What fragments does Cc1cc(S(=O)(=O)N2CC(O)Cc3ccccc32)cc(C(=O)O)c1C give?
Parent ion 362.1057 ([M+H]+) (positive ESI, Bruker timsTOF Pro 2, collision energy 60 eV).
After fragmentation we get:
150.102	25
132.081	28 C9H10N+
132.058	26 C9H8O+
131.049	24 C9H7O+
130.066	98
118.066	25
117.057	100 C8H7N+
105.054	23
103.055	43 C8H7+
77.039	34 C6H5+
CCS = 190.8
